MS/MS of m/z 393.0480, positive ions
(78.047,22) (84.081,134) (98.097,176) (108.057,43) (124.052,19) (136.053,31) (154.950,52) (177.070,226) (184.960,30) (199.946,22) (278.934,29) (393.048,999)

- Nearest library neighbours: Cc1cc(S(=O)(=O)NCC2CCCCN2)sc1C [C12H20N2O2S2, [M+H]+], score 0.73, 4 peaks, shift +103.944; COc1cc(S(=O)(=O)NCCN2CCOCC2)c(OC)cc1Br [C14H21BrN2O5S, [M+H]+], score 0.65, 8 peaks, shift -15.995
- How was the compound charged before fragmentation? [M+H]+
- Composition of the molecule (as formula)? C14H21BrN2O4S
- Report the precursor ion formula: C14H22BrN2O4S+
- Identify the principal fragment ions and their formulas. 184.960 C7H6BrO+; 154.950 C6H4Br+; 136.053 C8H8O2+; 108.057 C7H8O+; 98.097 C6H12N+; 84.081 C5H10N+
- Groups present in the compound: methoxy, secondary amine, sulfonamide, benzene ring, piperidine, aryl bromide
- Structure, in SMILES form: COc1cc(OC)c(S(=O)(=O)NCC2CCCCN2)cc1Br
- What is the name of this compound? 5-bromo-2,4-dimethoxy-N-[(piperidin-2-yl)methyl]benzene-1-sulfonamide
- Which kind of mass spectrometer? Bruker timsTOF Pro 2
- Which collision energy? stepped 20/40/60 eV
- Collision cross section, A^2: 257.1
